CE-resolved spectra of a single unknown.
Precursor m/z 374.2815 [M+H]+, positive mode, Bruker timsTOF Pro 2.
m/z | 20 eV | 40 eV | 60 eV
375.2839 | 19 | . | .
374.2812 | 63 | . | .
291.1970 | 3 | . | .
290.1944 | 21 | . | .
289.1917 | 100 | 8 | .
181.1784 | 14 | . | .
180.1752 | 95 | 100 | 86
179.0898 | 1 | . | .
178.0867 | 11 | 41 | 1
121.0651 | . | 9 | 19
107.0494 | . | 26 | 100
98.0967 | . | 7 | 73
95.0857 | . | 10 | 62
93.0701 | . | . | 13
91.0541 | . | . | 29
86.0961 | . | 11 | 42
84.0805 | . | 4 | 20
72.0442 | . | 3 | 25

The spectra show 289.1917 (C17H25N2O2+) as the strongest signal at low energy, with 107.0494 (C7H7O+) taking its place at high energy.
formula	C22H35N3O2
smiles	C1CCCN(C2(CNCc3ccccc3OCC(=O)NC)CCCCC2)C1
